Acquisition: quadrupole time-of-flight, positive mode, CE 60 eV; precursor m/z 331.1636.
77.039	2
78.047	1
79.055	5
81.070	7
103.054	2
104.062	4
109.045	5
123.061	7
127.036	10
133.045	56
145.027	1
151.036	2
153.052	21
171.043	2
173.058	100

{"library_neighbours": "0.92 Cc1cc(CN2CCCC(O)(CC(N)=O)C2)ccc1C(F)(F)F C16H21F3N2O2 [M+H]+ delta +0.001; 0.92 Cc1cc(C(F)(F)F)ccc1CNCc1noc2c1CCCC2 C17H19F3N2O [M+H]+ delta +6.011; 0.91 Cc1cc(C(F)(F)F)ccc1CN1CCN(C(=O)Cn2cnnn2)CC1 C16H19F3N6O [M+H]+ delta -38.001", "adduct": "[M+H]+", "neutral_mass": "330.1555", "formula": "C16H21F3N2O2", "smiles": "Cc1cc(C(F)(F)F)ccc1CNC(=O)NC1CCC(O)CC1"}
